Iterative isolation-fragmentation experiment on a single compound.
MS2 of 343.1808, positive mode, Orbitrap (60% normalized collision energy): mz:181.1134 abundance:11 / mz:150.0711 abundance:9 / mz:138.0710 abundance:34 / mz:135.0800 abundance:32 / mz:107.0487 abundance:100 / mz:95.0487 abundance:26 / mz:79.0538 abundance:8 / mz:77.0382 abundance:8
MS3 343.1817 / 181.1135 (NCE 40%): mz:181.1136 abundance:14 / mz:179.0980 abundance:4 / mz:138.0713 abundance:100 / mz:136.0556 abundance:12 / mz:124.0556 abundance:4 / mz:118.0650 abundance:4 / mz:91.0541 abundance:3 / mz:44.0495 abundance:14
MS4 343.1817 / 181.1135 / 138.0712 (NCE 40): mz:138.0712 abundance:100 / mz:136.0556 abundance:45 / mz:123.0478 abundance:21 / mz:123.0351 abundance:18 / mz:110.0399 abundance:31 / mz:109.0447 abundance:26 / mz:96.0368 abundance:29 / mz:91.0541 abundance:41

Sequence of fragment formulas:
C20H24FN2O2+, minus C10H10O2 gives C10H14FN2+, minus C2H5N gives C8H9FN+
- What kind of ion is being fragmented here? [M+H]+
- Formula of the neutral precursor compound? C20H23FN2O2
- What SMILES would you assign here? CCC(Oc1ccccc1)C(=O)N1CCN(c2ccc(F)cc2)CC1
- Common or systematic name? 1-(4-fluorophenyl)-4-(2-phenoxybutanoyl)piperazine
